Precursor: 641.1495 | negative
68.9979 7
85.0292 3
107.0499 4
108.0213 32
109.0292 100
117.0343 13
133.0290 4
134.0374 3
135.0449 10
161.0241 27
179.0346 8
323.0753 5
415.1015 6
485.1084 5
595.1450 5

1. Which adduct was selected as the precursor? [M+HCOO]-
2. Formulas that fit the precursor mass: C16H34Cl2F3N6O8P (+1.4 ppm), C26H23F2N8O5P (+2.7 ppm), C30H28O13 (-2.8 ppm), C22H32Cl2F2N8OS2 (+4.6 ppm); 464 CHNOPSFCl formulas within 5 ppm
3. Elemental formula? C30H28O13
4. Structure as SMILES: O=C1C=CC(O)(C=CC(=O)OCC2OC(Oc3ccc(O)cc3)C(O)C(OC(=O)C=CC3(O)C=CC(=O)C=C3)C2O)C=C1
5. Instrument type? Orbitrap ID-X
6. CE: merged NCE 15/20/30/60
